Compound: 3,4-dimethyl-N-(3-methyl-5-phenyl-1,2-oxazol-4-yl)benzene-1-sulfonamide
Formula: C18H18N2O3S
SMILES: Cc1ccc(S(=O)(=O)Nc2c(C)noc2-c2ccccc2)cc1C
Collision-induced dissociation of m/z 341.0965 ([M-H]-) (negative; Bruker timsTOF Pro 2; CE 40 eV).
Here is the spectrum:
strong (>30%): 169.033 [C8H9O2S-] 105.072 [C8H9-]
medium (5-30%): 63.963 [O2S-] 121.067
Collision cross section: 173.1
